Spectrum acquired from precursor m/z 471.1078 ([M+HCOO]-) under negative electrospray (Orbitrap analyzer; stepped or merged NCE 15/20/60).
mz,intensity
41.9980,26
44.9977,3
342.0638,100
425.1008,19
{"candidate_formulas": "C21H19ClN4O4 (+0.3 ppm), C18H19F5O6 (-1.4 ppm), C15H20F2N2O10 (+2.3 ppm), C20H22ClF2N2O2P (+4.8 ppm); 135 CHNOPSFCl formulas within 5 ppm", "formula": "C21H19ClN4O4", "fragments": "425.1008 C21H18ClN4O4-, 342.0638 C17H13ClN3O3-, 41.9980 CNO-", "neutral_losses": "CH2O2 (formic acid from the adduct) to 425.1008", "class": "Organoheterocyclic compounds > Quinolines and derivatives > Quinoline carboxamides", "smiles": "COc1cc2nccc(Oc3ccc(NC(=O)NC4CC4)c(Cl)c3)c2cc1C(N)=O", "name": "Lenvatinib"}
